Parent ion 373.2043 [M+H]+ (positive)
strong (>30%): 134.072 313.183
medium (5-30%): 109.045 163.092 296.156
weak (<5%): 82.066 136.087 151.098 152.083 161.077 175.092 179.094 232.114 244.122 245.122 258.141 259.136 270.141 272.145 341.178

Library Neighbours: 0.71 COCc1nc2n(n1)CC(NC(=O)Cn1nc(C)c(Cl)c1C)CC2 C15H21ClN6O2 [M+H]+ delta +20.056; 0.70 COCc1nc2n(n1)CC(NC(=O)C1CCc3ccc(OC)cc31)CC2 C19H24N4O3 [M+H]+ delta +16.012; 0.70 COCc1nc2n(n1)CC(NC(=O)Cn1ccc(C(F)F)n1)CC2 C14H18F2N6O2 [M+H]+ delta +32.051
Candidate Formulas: C20H25FN4O2 (+2.3 ppm), C12H24N10O4 (-3.2 ppm), C23H32S2 (+6.7 ppm), C22H28O5 (+9.0 ppm), C10H29ClN10OS (+9.5 ppm); 63 CHNOPSFCl formulas within 10 ppm
Formula: C20H25FN4O2
Smiles: COCc1nc2n(n1)CC(NC(=O)C1(c3ccccc3F)CCCC1)CC2
Instrument: Bruker timsTOF Pro 2
Collision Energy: 40 eV
Ccs: 189.3
